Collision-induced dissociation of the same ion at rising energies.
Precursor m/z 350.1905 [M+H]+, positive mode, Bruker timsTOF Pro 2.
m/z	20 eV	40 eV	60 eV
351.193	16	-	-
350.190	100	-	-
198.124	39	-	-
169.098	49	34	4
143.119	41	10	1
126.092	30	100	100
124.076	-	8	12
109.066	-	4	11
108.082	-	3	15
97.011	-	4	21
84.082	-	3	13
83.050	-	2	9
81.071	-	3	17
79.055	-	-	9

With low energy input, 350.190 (C18H28N3O2S+) is the prominent product ion; with high energy input, 126.092 (C7H12NO+) is.
Which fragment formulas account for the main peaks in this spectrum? 198.124 C9H16N3O2+; 169.098 C8H13N2O2+; 143.119 C7H15N2O+; 126.092 C7H12NO+; 124.076 C7H10NO+; 109.066 C7H9O+; 108.082 C7H10N+; 97.011 C5H5S+. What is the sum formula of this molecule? C18H27N3O2S. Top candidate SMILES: NC(=O)CC1CCCN(C(=O)NCC2(c3cccs3)CCCC2)C1.
